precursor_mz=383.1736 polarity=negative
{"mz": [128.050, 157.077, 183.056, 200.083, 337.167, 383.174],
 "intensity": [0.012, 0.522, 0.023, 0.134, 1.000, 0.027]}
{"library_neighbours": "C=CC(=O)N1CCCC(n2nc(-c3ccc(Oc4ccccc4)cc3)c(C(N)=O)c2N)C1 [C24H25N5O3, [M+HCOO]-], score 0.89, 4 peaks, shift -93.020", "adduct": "[M+HCOO]-", "candidate_formulas": "C14H25F3N4S (+0.6 ppm), C19H22N4O2 (+3.3 ppm), C11H23F5N4O2 (+3.8 ppm), C13H27ClN4O4 (+9.8 ppm); 36 CHNOPSFCl formulas within 10 ppm", "formula": "C19H22N4O2", "precursor_ion": "C20H23N4O4-", "rdbe": "11", "name": "3-[1-(3,5-dimethyl-1,2-oxazol-4-yl)propyl]-1-[(quinolin-6-yl)methyl]urea", "smiles": "CCC(NC(=O)NCc1ccc2ncccc2c1)c1c(C)noc1C", "instrument": "Bruker timsTOF Pro 2", "collision_energy": "stepped 20/40/60 eV", "ccs": "195.3"}
